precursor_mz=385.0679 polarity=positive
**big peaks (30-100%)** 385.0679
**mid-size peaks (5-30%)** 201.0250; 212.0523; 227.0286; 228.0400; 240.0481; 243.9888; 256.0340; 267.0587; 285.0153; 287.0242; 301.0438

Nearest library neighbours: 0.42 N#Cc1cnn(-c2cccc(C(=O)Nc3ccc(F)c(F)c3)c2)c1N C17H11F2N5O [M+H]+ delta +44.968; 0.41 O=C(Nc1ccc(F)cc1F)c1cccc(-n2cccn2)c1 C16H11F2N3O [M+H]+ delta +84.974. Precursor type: [M+H]+. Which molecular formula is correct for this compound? C19H16N2O3S2. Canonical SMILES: C=CCn1c(SC2CCOC2=O)nc2cc(-c3ccccc3)sc2c1=O. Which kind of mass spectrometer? Bruker timsTOF Pro 2. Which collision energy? stepped 20/40/60 eV. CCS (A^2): 188.3.
